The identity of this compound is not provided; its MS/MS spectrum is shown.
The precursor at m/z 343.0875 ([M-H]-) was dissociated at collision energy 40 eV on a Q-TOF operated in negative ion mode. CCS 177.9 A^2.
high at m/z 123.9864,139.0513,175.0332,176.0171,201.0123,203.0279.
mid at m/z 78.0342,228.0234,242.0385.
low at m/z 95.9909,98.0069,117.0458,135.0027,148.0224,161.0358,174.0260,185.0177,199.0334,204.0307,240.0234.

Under [M-H]-, neutral M equals 343.0875 + 1.0073 = 344.0948 Da.
Tolerance 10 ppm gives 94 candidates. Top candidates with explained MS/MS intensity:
C16H16N4O3S +1.4 ppm, 100%
C15H18ClFN2O4 +2.5 ppm, 98%
C14H18FN2O5P +3.0 ppm, 100%
C12H15F2N6O2P -4.2 ppm, 97%
C10H17N8O2PS +4.4 ppm, 100%
Parsimony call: C16H16N4O3S (+1.4 ppm, RDBE 11) beats C14H18FN2O5P, which covers the fragments equally but needs more heteroatom kinds.
Consistent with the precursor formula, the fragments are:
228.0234 C11H6N3OS-, loss of C5H9NO2
203.0279 C10H7N2OS-, loss of C6H8N2O2
201.0123 C10H5N2OS-, loss of C6H10N2O2
175.0332 C9H7N2S-, loss of C7H8N2O3
139.0513 C6H7N2O2-, loss of C10H8N2OS
123.9864 C5H2NOS-, loss of C11H13N3O2
78.0342 C5H4N-, loss of C11H11N3O3S
Substructure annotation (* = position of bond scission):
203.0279 *c1sccc1NC(=O)c1ccncc1
201.0123 *c1sccc1NC(=O)c1ccncc1
139.0513 *C(=O)NCC(=O)NC1CC1
78.0342 *c1ccncc1
Answer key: N-(2-{[(cyclopropylcarbamoyl)methyl]carbamoyl}thiophen-3-yl)pyridine-4-carboxamide (C16H16N4O3S); SMILES O=C(CNC(=O)c1sccc1NC(=O)c1ccncc1)NC1CC1
